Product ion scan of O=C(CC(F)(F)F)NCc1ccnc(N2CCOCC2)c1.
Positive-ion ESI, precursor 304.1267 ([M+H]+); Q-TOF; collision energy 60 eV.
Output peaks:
134.0845 <100> | 132.0692 <55> | 133.0771 <54> | 107.0637 <47> | 80.0503 <30> | 121.0767 <28> | 119.0611 <26> | 148.0886 <19> | 131.0615 <17> | 106.0659 <15> | 92.0503 <14> | 258.0858 <13> "C11H11F3N3O+" | 111.0064 <13> "C3H2F3O+" | 176.0832 <13> | 91.0421 <12> "C6H5N+" | 120.0684 <12> "C7H8N2+" | 93.0565 <10> "C6H7N+" | 117.0513 <10> | 145.0770 <10> | 118.0532 <9>
CCS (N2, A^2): 165.2
